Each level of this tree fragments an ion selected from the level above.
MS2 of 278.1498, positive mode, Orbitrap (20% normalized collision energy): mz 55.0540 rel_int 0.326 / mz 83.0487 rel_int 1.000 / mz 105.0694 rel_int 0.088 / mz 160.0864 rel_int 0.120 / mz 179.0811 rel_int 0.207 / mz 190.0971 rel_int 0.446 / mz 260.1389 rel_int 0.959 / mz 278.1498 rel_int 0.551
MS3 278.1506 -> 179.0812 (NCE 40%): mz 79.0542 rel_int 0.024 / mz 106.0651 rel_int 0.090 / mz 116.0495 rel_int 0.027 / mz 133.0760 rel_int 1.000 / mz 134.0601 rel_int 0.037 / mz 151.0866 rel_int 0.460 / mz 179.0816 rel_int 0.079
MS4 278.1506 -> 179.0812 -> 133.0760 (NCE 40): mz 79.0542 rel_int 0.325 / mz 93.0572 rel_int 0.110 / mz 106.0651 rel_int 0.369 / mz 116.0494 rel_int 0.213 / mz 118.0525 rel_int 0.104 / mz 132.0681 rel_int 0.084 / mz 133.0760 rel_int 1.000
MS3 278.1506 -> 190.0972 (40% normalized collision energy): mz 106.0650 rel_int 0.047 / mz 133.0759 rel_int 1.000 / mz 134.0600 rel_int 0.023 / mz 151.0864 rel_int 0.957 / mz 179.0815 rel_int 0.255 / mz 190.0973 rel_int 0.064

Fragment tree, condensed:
C14H20N3O3+ -(C5H9NO)-> C9H11N2O2+ -(CH2O2)-> C8H9N2+
C14H20N3O3+ -(C4H8O2)-> C10H12N3O+
1. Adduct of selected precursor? [M+H]+
2. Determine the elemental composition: C14H19N3O3
3. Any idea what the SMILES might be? CCC(CNC(=O)c1ccc2c(n1)CNCC2)C(=O)O
